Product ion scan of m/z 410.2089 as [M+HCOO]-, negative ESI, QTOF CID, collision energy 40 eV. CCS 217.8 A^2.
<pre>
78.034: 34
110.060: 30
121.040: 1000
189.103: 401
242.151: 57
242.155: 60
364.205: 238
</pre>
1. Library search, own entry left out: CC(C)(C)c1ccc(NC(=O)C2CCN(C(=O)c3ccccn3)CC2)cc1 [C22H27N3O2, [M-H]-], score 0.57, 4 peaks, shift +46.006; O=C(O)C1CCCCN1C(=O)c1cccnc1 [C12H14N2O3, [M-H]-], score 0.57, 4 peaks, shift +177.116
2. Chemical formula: C22H27N3O2
3. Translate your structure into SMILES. C(=O)(NCC(CC)c1ccccc1)C1CCN(C(=O)c2ccncc2)CC1
